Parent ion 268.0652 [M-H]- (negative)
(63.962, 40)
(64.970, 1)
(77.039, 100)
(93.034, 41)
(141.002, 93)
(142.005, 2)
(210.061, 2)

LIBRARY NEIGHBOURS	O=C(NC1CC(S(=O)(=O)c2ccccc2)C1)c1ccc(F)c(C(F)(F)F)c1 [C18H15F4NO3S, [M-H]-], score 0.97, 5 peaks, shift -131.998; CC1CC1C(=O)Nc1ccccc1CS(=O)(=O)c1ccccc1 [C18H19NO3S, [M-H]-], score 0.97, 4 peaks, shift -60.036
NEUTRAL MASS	269.0722
FORMULA	C12H15NO4S
FRAGMENTS	141.002 C6H5O2S-; 93.034 C6H5O-; 77.039 C6H5-
RDBE	6
GROUPS	carboxylic acid; sulfonamide; benzene ring
SMILES	O=C(O)CN(CC1CC1)S(=O)(=O)c1ccccc1
NAME	2-[N-(cyclopropylmethyl)benzenesulfonamido]acetic acid
INSTRUMENT	Bruker timsTOF Pro 2
COLLISION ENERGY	60 eV
CCS	160.1
